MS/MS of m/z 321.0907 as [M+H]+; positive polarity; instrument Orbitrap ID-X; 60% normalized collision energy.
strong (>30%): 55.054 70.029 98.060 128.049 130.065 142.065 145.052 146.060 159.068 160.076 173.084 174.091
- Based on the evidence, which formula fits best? C15H16N2O4S
- Elucidated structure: c1cccc2c(C(=O)N3CCS(=O)(=O)CC3)cc(OC)nc12
